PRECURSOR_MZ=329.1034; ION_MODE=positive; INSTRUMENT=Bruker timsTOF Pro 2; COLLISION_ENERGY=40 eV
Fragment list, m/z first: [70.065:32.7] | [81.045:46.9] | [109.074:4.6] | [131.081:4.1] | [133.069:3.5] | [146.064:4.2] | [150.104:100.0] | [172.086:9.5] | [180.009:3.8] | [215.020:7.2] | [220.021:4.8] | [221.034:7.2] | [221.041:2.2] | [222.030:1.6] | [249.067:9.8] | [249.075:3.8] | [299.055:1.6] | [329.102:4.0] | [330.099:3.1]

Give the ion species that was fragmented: [M+Na]+. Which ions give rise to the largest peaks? 249.067 C10H14N2NaO2S+, 180.009 C6H7NNaO2S+, 150.104 C8H12N3+, 81.045 C4H5N2+, 70.065 C4H8N+. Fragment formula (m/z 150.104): C8H12N3+. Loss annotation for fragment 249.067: C4H4N2. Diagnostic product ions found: 70.065 = pyrrolinium (proline/pyrrolidine immonium). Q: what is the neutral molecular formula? C14H18N4O2S. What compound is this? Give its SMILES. CCOC(=O)c1csc(C2CCCN2Cc2cc[nH]n2)n1.
